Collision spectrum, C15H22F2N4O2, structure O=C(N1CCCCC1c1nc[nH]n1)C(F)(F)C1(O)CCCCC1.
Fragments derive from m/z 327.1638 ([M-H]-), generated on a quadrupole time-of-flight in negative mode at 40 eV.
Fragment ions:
- DOMINANT [> 30 %]: 134.072 94.012
- INTERMEDIATE [5–30 %]: 229.092 118.041 177.078
- MINOR [≤ 5 %]: 149.083 151.099 161.083 192.085 132.057 108.057
Ion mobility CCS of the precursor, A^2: 170.2
